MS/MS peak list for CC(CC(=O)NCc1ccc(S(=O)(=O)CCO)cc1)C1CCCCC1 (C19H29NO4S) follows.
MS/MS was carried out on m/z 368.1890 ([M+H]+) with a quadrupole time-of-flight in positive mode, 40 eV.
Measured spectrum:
77.0385	4	C6H5+
79.0547	3	C6H7+
91.0542	25	C7H7+
106.0656	9	C7H8N+
107.0496	100	C7H7O+
109.1014	6	C8H13+
122.0606	3
135.1175	12	C10H15+
148.0764	9	C9H10NO+
274.1807	7
368.1901	4	C19H30NO4S+
CCS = 197.5
